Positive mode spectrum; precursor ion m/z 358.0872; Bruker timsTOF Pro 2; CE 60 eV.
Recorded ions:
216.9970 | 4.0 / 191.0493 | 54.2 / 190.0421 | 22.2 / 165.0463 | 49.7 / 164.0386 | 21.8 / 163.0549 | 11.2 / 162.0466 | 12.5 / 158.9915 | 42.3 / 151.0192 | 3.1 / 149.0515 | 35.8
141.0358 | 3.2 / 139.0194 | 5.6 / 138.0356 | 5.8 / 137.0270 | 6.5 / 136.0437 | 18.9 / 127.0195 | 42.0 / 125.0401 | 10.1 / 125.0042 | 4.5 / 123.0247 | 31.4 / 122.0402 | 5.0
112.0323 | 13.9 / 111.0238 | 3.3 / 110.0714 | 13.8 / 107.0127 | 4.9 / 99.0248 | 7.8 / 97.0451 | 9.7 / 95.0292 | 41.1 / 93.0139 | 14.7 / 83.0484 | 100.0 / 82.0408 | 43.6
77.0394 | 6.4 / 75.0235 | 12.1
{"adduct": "[M+H]+", "formula": "C14H16FN3O5S", "fragments": "158.9915 C6H4FO2S+, 125.0401 C7H6FO+, 123.0247 C7H4FO+, 110.0714 C5H8N3+, 97.0451 C6H6F+, 95.0292 C6H4F+, 93.0139 C6H2F+, 75.0235 C6H3+", "groups": "carboxylic acid; sulfonamide; benzene ring; pyrazole; aryl fluoride", "smiles": "c1c(S(=O)(=O)Nc2ccn(C(C)C)n2)ccc(OCC(=O)O)c1F"}
